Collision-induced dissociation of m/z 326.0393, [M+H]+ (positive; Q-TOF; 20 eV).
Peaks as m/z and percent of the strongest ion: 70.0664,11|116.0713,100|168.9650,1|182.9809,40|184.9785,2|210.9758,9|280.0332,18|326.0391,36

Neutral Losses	CH2O2 (formic acid (or H2O + CO)) to 280.0332
Formula	C14H16BrNO3
Smiles	O=C(O)C1CCCN1C(=O)CCc1ccccc1Br
